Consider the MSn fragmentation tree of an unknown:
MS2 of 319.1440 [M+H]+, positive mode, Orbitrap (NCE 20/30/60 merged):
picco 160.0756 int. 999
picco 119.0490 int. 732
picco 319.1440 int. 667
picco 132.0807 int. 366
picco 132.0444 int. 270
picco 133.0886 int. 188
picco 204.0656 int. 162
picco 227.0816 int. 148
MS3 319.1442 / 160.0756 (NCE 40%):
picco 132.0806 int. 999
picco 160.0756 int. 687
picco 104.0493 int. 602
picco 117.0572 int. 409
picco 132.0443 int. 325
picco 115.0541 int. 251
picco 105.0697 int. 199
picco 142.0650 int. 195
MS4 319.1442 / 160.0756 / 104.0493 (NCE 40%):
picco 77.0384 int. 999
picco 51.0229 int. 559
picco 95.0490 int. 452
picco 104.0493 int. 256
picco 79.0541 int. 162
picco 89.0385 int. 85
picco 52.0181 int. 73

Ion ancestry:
C20H19N2O2+, minus C10H9NO gives C10H10NO+, minus C3H4O gives C7H6N+
Which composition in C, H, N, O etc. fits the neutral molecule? C20H18N2O2. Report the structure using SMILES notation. Cc1ccc(-c2cc(C(=O)N3CCCc4ccccc43)no2)cc1. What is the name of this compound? 1-{[5-(4-methylphenyl)-3-isoxazolyl]carbonyl}-1,2,3,4-tetrahydroquinoline.
